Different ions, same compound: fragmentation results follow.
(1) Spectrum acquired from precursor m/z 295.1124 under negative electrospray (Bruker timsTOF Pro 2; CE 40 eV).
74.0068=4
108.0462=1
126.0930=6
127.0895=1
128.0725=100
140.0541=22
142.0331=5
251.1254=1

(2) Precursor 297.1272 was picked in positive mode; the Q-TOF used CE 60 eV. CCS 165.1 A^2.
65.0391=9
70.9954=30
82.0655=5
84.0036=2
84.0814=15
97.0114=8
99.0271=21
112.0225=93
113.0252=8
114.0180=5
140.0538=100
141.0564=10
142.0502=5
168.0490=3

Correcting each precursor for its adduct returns 296.1197 from 295.1124 as [M-H]-, 296.1199 from 297.1272 as [M+H]+.
1. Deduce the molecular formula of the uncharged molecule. C14H20N2O3S
2. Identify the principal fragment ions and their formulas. from the [M+H]+ precursor, 140.0538 C7H10NS+, 112.0225 C5H6NS+, 97.0114 C5H5S+, 84.0814 C5H10N+, 65.0391 C5H5+
3. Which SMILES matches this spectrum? Cc1nc(CCCC(=O)N2CCCC(C(=O)O)C2)cs1
